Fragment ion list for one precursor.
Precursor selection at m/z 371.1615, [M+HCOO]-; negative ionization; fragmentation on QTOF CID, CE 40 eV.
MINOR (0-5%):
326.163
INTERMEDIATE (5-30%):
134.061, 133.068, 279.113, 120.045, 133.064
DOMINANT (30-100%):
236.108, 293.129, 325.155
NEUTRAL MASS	326.1630
PRECURSOR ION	C20H23N2O5-
NEUTRAL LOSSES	CH2O2 (formic acid from the adduct) to 325.155
FORMULA	C19H22N2O3
RDBE	10
GROUPS	amide, methoxy, benzene ring
SMILES	CNC(=O)c1cccc(C(=O)NC(C)(COC)c2ccccc2)c1
